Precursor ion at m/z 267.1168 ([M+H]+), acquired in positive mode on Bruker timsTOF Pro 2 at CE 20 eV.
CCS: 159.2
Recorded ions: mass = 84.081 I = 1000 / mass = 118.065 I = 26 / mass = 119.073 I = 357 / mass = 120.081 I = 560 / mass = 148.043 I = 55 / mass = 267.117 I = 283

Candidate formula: C13H18N2O2S. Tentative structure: O=S(=O)(C1CCCNC1)N1CCc2ccccc21.
